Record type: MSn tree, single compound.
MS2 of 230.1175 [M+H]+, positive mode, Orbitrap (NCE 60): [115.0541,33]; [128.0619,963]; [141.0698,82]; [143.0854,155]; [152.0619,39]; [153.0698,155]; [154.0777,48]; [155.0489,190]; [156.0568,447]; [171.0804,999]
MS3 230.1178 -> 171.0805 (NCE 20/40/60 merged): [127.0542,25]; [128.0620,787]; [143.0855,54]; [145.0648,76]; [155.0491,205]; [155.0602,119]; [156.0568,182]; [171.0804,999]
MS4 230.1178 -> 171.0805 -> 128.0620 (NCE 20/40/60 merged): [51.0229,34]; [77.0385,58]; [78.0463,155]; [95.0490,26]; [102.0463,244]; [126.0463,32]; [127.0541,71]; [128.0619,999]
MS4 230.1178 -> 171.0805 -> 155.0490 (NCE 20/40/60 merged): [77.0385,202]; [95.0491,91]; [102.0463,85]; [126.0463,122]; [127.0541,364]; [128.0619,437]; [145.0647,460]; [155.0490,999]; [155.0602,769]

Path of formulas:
C14H16NO2+ -(C2H5NO)-> C12H11O+ -(C2H3O)-> C10H8+
C14H16NO2+ -(C2H5NO)-> C12H11O+ -(CH4)-> C11H7O+
FORMULA: C14H15NO2
SMILES: c1cccc2cccc(C(N)CC(=O)OC)c12
NAME: Methyl (3R)-3-amino-3-(naphthalen-1-yl)propanoate
